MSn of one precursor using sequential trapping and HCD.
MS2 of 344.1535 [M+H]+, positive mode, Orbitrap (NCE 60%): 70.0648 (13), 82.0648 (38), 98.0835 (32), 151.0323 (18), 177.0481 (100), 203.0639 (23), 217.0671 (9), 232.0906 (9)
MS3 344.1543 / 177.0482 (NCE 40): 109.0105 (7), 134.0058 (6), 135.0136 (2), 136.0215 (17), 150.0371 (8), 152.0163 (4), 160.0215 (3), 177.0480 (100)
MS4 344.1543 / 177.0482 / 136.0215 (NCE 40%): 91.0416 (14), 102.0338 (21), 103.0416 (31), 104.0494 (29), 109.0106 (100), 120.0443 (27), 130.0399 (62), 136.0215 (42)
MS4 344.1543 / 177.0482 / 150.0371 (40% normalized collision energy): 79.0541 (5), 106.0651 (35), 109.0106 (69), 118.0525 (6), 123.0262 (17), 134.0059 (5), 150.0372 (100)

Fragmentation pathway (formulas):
C17H22N5OS+, minus C8H13N3O gives C9H9N2S+, minus C2H3N gives C7H6NS+
C17H22N5OS+, minus C8H13N3O gives C9H9N2S+, minus CHN gives C8H8NS+
Q: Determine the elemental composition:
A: C17H21N5OS
Q: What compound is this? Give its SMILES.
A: CC(C)c1noc(CN2CCN(c3nsc4ccccc34)CC2)n1
